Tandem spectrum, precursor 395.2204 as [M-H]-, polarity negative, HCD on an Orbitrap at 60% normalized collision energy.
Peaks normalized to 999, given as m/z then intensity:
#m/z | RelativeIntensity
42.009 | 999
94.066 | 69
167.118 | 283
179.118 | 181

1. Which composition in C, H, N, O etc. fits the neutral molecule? C21H28N6O2
2. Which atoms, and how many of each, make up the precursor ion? C21H27N6O2-
3. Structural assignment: O=C(NC1CCN(C(=O)CCc2ccccc2)CC1)C1CCc2nnnn2CC1
